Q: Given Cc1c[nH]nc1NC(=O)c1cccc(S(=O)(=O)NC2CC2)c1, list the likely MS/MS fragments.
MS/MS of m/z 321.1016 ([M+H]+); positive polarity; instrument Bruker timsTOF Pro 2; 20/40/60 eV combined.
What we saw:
# tall
321.102 [C14H17N4O3S+] / 303.091 [C14H15N4O2S+] / 183.077
# medium
224.037 [C10H10NO3S+] / 201.090 / 200.082 [C11H10N3O+] / 182.072 [C11H8N3+] / 173.071 / 155.061 / 115.055 / 104.026 / 76.031 [C6H4+]
Ion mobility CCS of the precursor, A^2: 180.7
